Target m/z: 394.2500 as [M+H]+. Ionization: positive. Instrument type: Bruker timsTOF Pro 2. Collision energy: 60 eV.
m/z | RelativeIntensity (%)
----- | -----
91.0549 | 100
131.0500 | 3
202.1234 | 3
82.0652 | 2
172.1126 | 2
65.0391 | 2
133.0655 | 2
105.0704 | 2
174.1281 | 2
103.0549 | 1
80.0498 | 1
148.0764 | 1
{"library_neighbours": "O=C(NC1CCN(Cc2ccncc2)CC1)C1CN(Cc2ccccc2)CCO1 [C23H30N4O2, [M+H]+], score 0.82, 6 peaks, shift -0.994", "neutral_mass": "393.2416", "formula": "C24H31N3O2", "diagnostic_ions": "91.0549 = benzyl/tropylium", "rdbe": "11", "smiles": "CN(C)C(=O)c1cccc(CCNC(=O)C2CCN(Cc3ccccc3)CC2)c1", "name": "1-benzyl-N-{2-[3-(dimethylcarbamoyl)phenyl]ethyl}piperidine-4-carboxamide"}
